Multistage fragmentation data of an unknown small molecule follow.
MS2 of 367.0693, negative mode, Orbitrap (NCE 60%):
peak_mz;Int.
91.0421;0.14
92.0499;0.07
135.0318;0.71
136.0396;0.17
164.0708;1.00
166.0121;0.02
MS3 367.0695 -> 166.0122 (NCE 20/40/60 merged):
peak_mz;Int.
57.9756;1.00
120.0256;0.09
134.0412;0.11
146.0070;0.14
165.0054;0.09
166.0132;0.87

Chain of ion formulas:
C17H17ClFN2O2S- -(C9H12ClNO2)-> C8H5FNS-
Question: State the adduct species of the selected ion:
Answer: [M+Cl]-
Question: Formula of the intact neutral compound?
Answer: C17H17FN2O2S
Question: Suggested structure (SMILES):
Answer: CCOC(=O)c1ccc(NC(=S)NCc2ccc(F)cc2)cc1
